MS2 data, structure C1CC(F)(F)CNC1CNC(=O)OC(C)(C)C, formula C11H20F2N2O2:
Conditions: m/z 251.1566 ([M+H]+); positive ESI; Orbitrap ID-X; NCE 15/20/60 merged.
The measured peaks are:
195.094;999 [C7H13F2N2O2+],134.077;734 [C6H10F2N+],151.104;256 [C6H13F2N2+],
94.065;99 [C6H8N+],114.071;74 [C6H9FN+],85.044;55 [C5H6F+],
67.054;49 [C5H7+],55.054;25 [C4H7+]
